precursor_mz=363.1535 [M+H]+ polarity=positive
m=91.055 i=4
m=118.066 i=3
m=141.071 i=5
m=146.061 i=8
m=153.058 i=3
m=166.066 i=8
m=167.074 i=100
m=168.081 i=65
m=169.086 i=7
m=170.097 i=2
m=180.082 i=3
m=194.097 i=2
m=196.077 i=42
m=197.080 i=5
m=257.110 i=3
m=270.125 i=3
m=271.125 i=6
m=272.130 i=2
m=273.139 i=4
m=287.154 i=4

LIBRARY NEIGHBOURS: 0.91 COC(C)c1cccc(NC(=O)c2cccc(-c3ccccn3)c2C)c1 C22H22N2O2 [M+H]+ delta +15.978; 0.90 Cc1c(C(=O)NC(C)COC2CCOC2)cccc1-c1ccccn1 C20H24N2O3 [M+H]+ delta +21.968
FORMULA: C22H22N2OS
GROUPS: amide, thioether, benzene ring, pyridine
SMILES: CSCc1cccc(NC(=O)c2cccc(-c3ccccn3)c2C)c1C
INSTRUMENT: Bruker timsTOF Pro 2
COLLISION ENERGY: 60 eV
CCS: 179.9
